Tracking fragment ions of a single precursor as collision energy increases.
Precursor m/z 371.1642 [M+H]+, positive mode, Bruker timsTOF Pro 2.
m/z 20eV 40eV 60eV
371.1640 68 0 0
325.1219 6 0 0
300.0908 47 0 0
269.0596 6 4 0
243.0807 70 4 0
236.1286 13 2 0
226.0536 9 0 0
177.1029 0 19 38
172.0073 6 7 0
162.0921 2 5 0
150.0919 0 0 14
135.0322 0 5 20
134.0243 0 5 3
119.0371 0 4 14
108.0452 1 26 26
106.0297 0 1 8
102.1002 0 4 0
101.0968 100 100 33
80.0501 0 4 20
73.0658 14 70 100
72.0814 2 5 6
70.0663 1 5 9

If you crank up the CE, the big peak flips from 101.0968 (C6H13O+) to 73.0658 (C4H9O+).
Fragments	300.0908 C13H18NO5S+; 243.0807 C10H15N2O3S+; 236.1286 C13H18NO3+; 150.0919 C9H12NO+; 135.0322 C7H5NO2+; 119.0371 C7H5NO+; 108.0452 C6H6NO+; 101.0968 C6H13O+
Formula	C17H26N2O5S
Smiles	CCOC(C(=O)Nc1cc(S(=O)(=O)N2CCCC2)ccc1O)C(C)C
